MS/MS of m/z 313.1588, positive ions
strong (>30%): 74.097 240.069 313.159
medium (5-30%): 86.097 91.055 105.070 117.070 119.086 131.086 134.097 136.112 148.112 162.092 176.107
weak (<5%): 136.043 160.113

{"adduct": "[M+H]+", "formula": "C15H24N2O3S", "fragments": "240.069 C11H14NO3S+; 176.107 C11H14NO+; 74.097 C4H12N+", "diagnostic_ions": "91.055 = benzyl/tropylium", "smiles": "CCN(CC)S(=O)(=O)CC(=O)NCCCc1ccccc1", "name": "2-(diethylsulfamoyl)-N-(3-phenylpropyl)acetamide", "instrument": "Bruker timsTOF Pro 2", "collision_energy": "20 eV", "ccs": "168.3"}
